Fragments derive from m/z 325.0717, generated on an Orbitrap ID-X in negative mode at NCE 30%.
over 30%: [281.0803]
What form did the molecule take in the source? [M-H]-
What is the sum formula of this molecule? C18H14O6
Identify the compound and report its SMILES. CCCc1c(C(=O)O)cc2c(c1O)C(=O)c1c(O)cccc1C2=O
